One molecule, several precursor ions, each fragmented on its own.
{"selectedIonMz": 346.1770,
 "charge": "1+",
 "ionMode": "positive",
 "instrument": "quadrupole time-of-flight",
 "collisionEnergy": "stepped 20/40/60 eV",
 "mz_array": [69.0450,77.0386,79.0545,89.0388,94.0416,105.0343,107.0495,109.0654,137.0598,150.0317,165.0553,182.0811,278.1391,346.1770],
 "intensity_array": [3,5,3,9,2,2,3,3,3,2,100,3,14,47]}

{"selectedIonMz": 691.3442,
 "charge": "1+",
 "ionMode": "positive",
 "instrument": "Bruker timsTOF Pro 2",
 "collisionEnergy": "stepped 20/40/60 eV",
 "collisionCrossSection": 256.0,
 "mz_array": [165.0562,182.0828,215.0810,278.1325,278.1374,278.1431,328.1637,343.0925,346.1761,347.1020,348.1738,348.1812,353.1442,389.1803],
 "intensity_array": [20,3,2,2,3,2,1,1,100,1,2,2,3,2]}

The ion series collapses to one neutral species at 345.1697 from 346.1770 as [M+H]+; 345.1685 from 691.3442 as [2M+H]+.
FORMULA: C18H23N3O4
FRAGMENTS: from the [2M+H]+ precursor, 346.1761 C18H24N3O4+, 278.1374 C15H20NO4+, 182.0828 C9H12NO3+, 165.0562 C9H9O3+
SMILES: COc1cc(CO)ccc1C(=O)NC1CC(Cn2ccnc2)CC1O
